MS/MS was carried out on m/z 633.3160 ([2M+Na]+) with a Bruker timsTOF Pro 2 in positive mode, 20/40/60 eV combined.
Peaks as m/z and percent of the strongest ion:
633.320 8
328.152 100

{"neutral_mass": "305.1627", "formula": "C17H23NO4", "fragments": "328.152 C17H23NNaO4+", "rdbe": "7"}
